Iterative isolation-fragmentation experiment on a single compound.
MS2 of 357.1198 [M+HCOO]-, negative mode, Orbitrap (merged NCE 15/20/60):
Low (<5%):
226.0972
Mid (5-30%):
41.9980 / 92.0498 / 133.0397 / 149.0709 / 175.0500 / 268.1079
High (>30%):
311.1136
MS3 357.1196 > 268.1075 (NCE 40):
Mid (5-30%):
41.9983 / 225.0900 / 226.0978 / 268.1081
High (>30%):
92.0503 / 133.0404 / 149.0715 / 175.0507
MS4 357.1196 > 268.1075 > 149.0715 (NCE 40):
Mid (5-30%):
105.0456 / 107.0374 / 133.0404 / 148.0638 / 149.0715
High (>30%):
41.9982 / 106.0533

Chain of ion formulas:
C17H17N4O5- -(C2H3NO3)-> C15H14N3O2- -(C7H5NO)-> C8H9N2O-
Formula	C16H16N4O3
Smiles	CC(=O)Nc1ccc(NC(=O)c2ccc(NC(N)=O)cc2)cc1
